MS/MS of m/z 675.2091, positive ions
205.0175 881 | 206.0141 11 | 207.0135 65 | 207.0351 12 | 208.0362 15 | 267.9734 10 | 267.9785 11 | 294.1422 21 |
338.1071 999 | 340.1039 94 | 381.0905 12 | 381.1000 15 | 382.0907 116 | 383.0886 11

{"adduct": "[2M+H]+", "neutral_mass": "337.0993", "formula": "C16H17ClFN3O2", "smiles": "O=C(c1cnn(-c2ccccc2Cl)c1)N1CCCOC(CF)C1", "name": "4-[1-(2-chlorophenyl)-1H-pyrazole-4-carbonyl]-2-(fluoromethyl)-1,4-oxazepane", "instrument": "Bruker timsTOF Pro 2", "collision_energy": "20/40/60 eV combined"}
